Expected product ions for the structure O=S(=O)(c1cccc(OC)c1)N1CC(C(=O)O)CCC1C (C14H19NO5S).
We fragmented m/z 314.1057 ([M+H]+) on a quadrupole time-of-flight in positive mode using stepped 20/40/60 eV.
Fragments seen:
{77.0389, 39};{79.0547, 5};{81.0700, 3};{82.0654, 7};{92.0261, 24};{96.0811, 3};{97.0650, 2};{107.0496, 70};{109.0641, 4};{110.0610, 6};{128.0711, 17};{171.0118, 19};{200.0381, 14};{214.0536, 7};{268.1009, 100};{296.0959, 15};{314.1060, 8}
